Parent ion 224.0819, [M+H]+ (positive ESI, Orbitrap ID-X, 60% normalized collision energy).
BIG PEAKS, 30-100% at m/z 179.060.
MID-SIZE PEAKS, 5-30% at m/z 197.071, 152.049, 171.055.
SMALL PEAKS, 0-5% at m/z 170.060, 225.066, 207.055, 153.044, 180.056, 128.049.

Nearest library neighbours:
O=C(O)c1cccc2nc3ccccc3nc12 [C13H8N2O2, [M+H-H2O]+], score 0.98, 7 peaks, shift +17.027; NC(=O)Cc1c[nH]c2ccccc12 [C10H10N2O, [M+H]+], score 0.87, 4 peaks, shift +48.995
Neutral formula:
C13H9N3O
What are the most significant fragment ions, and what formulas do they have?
179.060 C12H7N2+
Compound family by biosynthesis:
Alkaloids > Anthranilic acid alkaloids > Phenazine alkaloids
Contained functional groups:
amide, benzene ring
Translate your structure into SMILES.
c1ccc(C(N)=O)c2nc3ccccc3nc12
Give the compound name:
phenazine-1-carboxamide
Organism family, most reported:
Pseudomonadaceae
